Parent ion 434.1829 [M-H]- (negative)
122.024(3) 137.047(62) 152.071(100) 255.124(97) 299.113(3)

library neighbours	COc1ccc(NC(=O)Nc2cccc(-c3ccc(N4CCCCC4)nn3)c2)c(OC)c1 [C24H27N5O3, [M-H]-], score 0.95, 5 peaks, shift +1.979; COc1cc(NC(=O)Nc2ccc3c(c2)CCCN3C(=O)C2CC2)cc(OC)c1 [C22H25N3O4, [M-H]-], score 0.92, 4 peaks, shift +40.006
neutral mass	435.1907
formula	C23H25N5O4
fragments	255.124 C14H15N4O-
name	3-(3,5-DIMETHOXYPHENYL)-1-{3-[6-(MORPHOLIN-4-YL)PYRIDAZIN-3-YL]PHENYL}UREA
smiles	COc1cc(NC(=O)Nc2cccc(-c3ccc(N4CCOCC4)nn3)c2)cc(OC)c1
instrument	Orbitrap ID-X
collision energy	merged NCE 20/30/60
